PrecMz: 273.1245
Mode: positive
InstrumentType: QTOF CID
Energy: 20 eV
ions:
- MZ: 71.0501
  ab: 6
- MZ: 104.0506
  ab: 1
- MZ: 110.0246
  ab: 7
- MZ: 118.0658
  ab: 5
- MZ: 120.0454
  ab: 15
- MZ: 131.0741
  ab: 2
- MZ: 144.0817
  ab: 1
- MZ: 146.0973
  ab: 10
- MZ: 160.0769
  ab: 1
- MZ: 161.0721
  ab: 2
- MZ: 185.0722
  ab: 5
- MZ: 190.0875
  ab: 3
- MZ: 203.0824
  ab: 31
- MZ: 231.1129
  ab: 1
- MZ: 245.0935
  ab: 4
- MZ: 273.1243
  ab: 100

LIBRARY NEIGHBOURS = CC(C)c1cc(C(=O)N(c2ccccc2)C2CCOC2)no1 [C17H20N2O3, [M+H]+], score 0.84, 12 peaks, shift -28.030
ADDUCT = [M+H]+
NEUTRAL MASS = 272.1161
FORMULA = C15H16N2O3
FRAGMENTS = 203.0824 C11H11N2O2+; 146.0973 C10H12N+; 120.0454 C7H6NO+
SMILES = Cc1cc(C(=O)N(c2ccccc2)C2CCOC2)no1
